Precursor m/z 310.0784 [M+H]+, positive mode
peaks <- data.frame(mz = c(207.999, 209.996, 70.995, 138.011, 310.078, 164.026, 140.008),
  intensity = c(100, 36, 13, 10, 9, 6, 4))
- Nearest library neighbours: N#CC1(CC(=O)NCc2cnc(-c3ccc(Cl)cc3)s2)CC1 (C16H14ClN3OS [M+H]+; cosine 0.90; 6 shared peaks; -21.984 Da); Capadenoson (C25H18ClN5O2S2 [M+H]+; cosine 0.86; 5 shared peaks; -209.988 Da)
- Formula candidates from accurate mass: C7H7F4N9O (+0.5 ppm), C12H15N5OS2 (-2.2 ppm), C14H16ClN3OS (+2.8 ppm), C14H10F3N3O2 (-4.5 ppm), C17H12FN3S (-8.0 ppm); 61 CHNOPSFCl formulas within 10 ppm
- Formula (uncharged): C14H16ClN3OS
- Anyone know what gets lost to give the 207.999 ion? C4H10N2O
- Structure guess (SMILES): s1c(CNC(=O)CN(C)C)cnc1-c1ccc(Cl)cc1
- Instrument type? Bruker timsTOF Pro 2
- Collision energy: stepped 20/40/60 eV
- Collision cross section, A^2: 183.2
